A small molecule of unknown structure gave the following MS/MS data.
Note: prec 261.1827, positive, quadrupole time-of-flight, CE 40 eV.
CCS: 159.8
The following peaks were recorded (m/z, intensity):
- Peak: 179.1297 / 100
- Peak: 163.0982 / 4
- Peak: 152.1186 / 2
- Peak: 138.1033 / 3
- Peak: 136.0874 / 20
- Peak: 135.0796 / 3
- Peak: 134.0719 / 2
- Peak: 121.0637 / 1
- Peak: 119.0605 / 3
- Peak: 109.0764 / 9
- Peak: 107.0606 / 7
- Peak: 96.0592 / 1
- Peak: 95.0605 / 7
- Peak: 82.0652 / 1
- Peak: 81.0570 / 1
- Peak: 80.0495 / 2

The [M+H]+ assignment implies a neutral mass of 261.1827 - 1.0073 = 260.1754 Da.
Mass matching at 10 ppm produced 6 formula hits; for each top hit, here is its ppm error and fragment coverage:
C13H20N6 +1.8 ppm, 98%
C10H21FN6O -2.6 ppm, 17%
C12H25ClN4 -5.2 ppm, 1%
C12H24N2O4 +7.0 ppm, 1%
The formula C13H20N6 best accounts for the observed fragments, at +1.8 ppm and RDBE 7.
Working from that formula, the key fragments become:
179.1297 C9H15N4+, loss of C4H6N2
163.0982 C8H11N4+, loss of C5H10N2
136.0874 C7H10N3+, loss of C6H11N3
119.0605 C7H7N2+, loss of C6H14N4
109.0764 C6H9N2+, loss of C7H12N4
107.0606 C6H7N2+, loss of C7H14N4
95.0605 C5H7N2+, loss of C8H14N4
Spectrum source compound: Cc1cnn(CCNc2nc(C)cc(N(C)C)n2)c1, C13H20N6.
